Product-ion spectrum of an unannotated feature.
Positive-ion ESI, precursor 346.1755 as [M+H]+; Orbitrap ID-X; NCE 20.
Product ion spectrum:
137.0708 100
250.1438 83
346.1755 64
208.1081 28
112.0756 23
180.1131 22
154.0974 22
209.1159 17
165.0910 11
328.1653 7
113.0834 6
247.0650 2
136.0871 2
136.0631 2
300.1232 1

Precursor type [M+H]+; M(neutral) = 346.1755 - 1.0073 = 345.1682 Da.
Mass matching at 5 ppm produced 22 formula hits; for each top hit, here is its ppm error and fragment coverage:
C13H24ClN7O2 +0.6 ppm, 97%
C18H23N3O4 -1.8 ppm, 99%
C11H23N9O2S -3.8 ppm, 99%
Tie-break: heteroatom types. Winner C18H23N3O4 (-1.8 ppm, RDBE 9); runner-up C11H23N9O2S needs more element kinds.
What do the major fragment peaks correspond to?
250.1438 C14H20NO3+, loss of C4H4N2O
208.1081 C10H14N3O2+, loss of C8H10O2
180.1131 C9H14N3O+, loss of C9H10O3
137.0708 C7H9N2O+, loss of C11H15NO3
112.0756 C6H10NO+, loss of C12H14N2O3
Bond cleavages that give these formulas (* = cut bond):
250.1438 *CCCNC(=O)C(C)Oc1ccc(OCC)cc1
208.1081 *C(C)C(=O)NCCCn1ncccc1=O
137.0708 *CCCn1ncccc1=O
112.0756 *CCCNC(=O)C(*)C
Compound: CCOc1ccc(OC(C)C(=O)NCCCn2ncccc2=O)cc1; Formula: C18H23N3O4
